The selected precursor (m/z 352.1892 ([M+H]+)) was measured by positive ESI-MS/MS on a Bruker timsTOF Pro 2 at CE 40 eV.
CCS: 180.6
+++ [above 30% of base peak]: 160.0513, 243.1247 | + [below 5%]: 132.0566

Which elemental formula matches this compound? C18H21N7O. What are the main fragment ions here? 243.1247 C13H15N4O+, 160.0513 C8H6N3O+. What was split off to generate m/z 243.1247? C5H7N3. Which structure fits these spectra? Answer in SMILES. c1(C2CC2)cn(CC2CCCN2C(=O)c2cnn3ccc(C)nc23)nn1.
